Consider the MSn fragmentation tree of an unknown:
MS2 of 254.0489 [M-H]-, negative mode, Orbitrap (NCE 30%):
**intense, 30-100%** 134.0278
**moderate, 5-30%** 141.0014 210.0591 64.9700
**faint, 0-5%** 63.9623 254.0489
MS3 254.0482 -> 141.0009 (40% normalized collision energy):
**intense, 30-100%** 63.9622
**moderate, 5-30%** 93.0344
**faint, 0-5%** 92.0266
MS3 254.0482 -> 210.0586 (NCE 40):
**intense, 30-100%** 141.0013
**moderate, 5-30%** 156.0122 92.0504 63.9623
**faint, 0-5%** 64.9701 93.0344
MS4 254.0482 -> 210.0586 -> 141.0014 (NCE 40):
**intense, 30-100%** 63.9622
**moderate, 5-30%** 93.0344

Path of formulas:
C11H12NO4S- -(C5H7NO2)-> C6H5O2S-
C11H12NO4S- -(CO2)-> C10H12NO2S- -(C4H7N)-> C6H5O2S-
formula	C11H13NO4S
smiles	O=C(O)c1cccc(S(=O)(=O)N2CCCC2)c1
